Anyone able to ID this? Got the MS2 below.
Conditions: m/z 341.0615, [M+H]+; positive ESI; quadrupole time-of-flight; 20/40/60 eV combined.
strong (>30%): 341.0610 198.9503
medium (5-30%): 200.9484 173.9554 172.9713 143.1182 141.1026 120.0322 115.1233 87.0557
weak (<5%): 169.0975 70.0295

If [M+H]+ is correct, the neutral compound is 341.0615 - 1.0073 = 340.0542 Da.
Elemental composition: C13H17BrN4O2, +2.2 ppm, RDBE 7.
Key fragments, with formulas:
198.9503 C6H4BrN2O+, loss of C7H14N2O
172.9713 C5H6BrN2+, loss of C8H12N2O2
143.1182 C7H15N2O+, loss of C6H3BrN2O
141.1026 C7H13N2O+, loss of C6H5BrN2O
115.1233 C6H15N2+, loss of C7H3BrN2O2
Substructure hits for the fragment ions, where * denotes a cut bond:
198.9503 *C(=O)Nc1ccncc1Br
172.9713 *Nc1ccncc1Br
143.1182 *N1CCNC(=O)C1C(C)C
141.1026 *N1CCNC(=O)C1C(C)C
Verdict: N-(3-bromopyridin-4-yl)-3-oxo-2-(propan-2-yl)piperazine-1-carboxamide, formula C13H17BrN4O2, SMILES CC(C)C1C(=O)NCCN1C(=O)Nc1ccncc1Br.
